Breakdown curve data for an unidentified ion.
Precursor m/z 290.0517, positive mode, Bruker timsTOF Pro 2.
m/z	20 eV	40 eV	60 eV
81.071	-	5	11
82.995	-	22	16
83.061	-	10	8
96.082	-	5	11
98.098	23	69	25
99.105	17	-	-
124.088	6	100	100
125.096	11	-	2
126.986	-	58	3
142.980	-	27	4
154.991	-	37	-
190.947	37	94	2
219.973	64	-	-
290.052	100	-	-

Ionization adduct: [M+H]+. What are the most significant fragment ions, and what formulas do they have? 219.973 C6H6NO4S2+, 190.947 C5H3O4S2+, 126.986 C5H3O2S+, 99.105 C6H13N+, 98.098 C6H12N+, 96.082 C6H10N+, 82.995 C4H3S+, 81.071 C6H9+. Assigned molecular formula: C11H15NO4S2. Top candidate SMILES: CC1(C)CCN(S(=O)(=O)c2csc(C(=O)O)c2)C1.
